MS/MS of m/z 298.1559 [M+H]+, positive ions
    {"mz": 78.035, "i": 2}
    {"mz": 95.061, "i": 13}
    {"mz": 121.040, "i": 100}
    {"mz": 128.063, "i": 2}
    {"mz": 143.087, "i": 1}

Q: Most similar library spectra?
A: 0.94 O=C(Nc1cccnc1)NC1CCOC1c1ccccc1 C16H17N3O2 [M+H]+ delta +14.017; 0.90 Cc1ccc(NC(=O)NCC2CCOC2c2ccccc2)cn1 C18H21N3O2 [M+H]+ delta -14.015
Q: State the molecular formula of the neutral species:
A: C17H19N3O2
Q: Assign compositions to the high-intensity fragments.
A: 121.040 C6H5N2O+; 95.061 C5H7N2+
Q: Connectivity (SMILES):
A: O=C(NCC1CCOC1c1ccccc1)Nc1cccnc1
Q: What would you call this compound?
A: 3-{[(2S,3R)-2-phenyloxolan-3-yl]methyl}-1-(pyridin-3-yl)urea
Q: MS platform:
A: Bruker timsTOF Pro 2
Q: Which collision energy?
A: 40 eV
Q: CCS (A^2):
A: 173.2
